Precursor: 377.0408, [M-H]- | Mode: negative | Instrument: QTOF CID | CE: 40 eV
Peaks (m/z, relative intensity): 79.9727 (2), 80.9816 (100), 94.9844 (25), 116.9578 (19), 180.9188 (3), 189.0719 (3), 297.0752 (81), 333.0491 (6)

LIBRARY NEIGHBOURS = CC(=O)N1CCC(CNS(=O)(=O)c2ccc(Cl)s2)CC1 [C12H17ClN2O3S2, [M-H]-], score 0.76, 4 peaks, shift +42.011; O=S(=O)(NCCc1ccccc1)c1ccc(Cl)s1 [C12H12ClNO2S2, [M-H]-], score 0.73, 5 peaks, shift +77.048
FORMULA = C14H19ClN2O4S2
SMILES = c1cc(S(=O)(=O)N2CCCN(C(C(=O)O)C3CC3)CC2)sc1Cl
